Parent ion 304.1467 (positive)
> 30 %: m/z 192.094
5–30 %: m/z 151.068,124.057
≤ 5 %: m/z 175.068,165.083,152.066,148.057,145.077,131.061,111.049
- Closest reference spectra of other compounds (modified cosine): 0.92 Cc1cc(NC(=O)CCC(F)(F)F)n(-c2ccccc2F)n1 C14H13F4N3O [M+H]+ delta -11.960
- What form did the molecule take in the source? [M+H]+
- What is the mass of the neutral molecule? 303.1383
- Which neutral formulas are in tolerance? C16H18FN3O2 (+3.7 ppm), C8H23ClFN7S (-4.6 ppm), C21H18FN (-9.6 ppm), C15H26ClNOS (-9.7 ppm); 29 CHNOPSFCl formulas within 10 ppm
- Chemical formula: C16H18FN3O2
- Identify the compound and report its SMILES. Cc1cc(NC(=O)C2CCOCC2)n(-c2ccccc2F)n1
- Which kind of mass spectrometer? Bruker timsTOF Pro 2
- Collision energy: 40 eV
- CCS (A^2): 168.2
